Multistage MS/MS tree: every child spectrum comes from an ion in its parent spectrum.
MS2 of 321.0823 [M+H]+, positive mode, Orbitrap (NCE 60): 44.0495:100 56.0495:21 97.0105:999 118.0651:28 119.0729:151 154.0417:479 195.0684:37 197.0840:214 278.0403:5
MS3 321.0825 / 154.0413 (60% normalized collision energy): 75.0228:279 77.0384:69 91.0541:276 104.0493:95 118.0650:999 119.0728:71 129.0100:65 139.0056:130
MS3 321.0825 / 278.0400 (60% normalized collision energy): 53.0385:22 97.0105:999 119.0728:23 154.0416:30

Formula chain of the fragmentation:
C16H18ClN2OS+, minus C8H9NOS gives C8H9ClN+
C16H18ClN2OS+, minus C2H5N gives C14H13ClNOS+
- what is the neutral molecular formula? C16H17ClN2OS
- Candidate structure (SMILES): O=C(Cc1cccs1)N1CCN(c2cccc(Cl)c2)CC1
